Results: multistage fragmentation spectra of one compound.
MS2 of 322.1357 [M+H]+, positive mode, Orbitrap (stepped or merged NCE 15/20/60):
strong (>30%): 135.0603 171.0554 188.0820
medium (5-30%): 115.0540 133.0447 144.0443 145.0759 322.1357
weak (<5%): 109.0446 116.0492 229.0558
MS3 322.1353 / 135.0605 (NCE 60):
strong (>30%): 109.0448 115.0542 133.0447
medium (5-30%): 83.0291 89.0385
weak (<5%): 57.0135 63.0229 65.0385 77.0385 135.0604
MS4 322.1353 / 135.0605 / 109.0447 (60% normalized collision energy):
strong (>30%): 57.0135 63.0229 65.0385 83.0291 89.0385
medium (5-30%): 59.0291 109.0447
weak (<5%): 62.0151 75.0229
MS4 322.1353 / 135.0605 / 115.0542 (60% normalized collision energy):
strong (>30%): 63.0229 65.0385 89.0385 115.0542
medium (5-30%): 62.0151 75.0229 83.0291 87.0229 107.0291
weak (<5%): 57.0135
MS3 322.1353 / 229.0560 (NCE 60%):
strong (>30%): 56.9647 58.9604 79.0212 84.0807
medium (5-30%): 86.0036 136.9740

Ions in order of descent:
C19H17FN3O+, minus C10H9N3O gives C9H8F+, minus C2H2 gives C7H6F+
C19H17FN3O+, minus C10H9N3O gives C9H8F+, minus FH gives C9H7+
FORMULA: C19H16FN3O
SMILES: O=C(NC1CCc2ccc(F)cc21)c1cn[nH]c1-c1ccccc1
